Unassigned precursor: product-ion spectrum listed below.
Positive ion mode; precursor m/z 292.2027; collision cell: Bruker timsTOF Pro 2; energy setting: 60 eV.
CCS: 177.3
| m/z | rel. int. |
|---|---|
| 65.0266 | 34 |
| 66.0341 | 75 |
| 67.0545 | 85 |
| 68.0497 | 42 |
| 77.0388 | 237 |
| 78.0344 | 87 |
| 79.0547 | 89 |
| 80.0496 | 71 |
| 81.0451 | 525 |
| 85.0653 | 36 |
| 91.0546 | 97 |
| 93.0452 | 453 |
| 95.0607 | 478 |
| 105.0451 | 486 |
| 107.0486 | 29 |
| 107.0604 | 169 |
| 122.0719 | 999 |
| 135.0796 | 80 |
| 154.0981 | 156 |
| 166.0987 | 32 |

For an [M+H]+ ion, the uncharged species has mass 292.2027 - 1.0073 = 291.1954 Da.
Of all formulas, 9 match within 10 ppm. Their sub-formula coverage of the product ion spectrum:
C16H25N3O2 +2.6 ppm, 100%
C14H30NO3P -3.1 ppm, 81%
C15H30ClNO2 -3.7 ppm, 51%
C9H22FN9O +7.9 ppm, 63%
C16H25N3O2 accounts for the largest share of fragment intensity and is selected (+2.6 ppm, RDBE 6).
Interpretation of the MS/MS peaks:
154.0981 C7H12N3O+, loss of C9H14O
122.0719 C6H8N3+, loss of C10H18O2
107.0604 C6H7N2+, loss of C10H19NO2
105.0451 C6H5N2+, loss of C10H21NO2
95.0607 C5H7N2+, loss of C11H19NO2
93.0452 C5H5N2+, loss of C11H21NO2
91.0546 C7H7+, loss of C9H19N3O2
79.0547 C6H7+, loss of C10H19N3O2
77.0388 C6H5+, loss of C10H21N3O2
Assign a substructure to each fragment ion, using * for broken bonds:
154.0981 *Nc1cc(C)nc(COC)n1
122.0719 *Cc1nc(C)cc(N*)n1
107.0604 *Cc1nc(*)cc(C)n1
105.0451 *Cc1nc(*)cc(C)n1
Record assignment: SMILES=COCc1nc(C)cc(NC(C2CC2)C2CCCCO2)n1; formula=C16H25N3O2
